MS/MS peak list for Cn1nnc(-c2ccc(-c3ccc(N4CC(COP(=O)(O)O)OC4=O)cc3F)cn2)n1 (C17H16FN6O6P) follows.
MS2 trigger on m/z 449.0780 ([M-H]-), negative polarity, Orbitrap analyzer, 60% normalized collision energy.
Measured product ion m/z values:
LOW (0-5%): m/z 322.0520
MID (5-30%): m/z 95.9614,137.0005
HIGH (30-100%): m/z 78.9586,96.9692
